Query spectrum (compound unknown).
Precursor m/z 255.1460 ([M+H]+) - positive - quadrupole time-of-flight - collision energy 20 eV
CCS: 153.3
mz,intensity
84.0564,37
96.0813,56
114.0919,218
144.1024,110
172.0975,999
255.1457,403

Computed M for [M+H]+: 255.1460 - 1.0073 = 254.1387
Exam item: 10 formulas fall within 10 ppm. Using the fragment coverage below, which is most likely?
C8H19FN4O4 -1.2 ppm, 23%
C9H23N2O4P -3.2 ppm, 26%
C11H18N4O3 +3.3 ppm, 100%
C9H20F2N4S +4.1 ppm, 92%
C9H15FN8 -6.5 ppm, 92%
Under C11H18N4O3, m/z 144.1024 reads as C7H14NO2+; under C9H15FN8 it has no valid formula.
C11H18N4O3 (+3.3 ppm, RDBE 5) gives the best fit to the product ions.
Top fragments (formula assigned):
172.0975 C8H14NO3+, loss of C3H5N3
144.1024 C7H14NO2+, loss of C4H5N3O
114.0919 C6H12NO+, loss of C5H7N3O2
96.0813 C6H10N+, loss of C5H9N3O3
84.0564 C3H6N3+, loss of C8H13NO3
Identified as COCC1(C(=O)O)CCCN1Cc1cnnn1C (molecular formula C11H18N4O3).
